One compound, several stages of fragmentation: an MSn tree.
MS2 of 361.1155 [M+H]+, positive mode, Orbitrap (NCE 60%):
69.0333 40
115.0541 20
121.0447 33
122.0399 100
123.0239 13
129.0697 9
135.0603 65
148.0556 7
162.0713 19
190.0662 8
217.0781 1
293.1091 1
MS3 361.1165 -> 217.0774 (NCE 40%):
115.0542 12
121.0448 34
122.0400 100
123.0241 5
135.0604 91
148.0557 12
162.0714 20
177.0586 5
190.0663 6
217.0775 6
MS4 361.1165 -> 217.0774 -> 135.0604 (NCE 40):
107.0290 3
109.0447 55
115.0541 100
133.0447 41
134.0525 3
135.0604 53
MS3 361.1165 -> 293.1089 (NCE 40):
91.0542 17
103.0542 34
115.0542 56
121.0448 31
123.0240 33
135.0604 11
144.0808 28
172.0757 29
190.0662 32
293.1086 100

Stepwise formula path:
C19H16F3N2O2+ -(C7H6F2O)-> C12H10FN2O+
C19H16F3N2O2+ -(CH2F2O)-> C18H14FN2O+
1. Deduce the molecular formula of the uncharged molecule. C19H15F3N2O2
2. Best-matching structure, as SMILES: O=C(NCCc1coc(-c2ccc(F)cc2)n1)C(F)(F)c1ccccc1
3. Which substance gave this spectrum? 2,2-difluoro-N-{2-[2-(4-fluorophenyl)-1,3-oxazol-4-yl]ethyl}-2-phenylacetamide
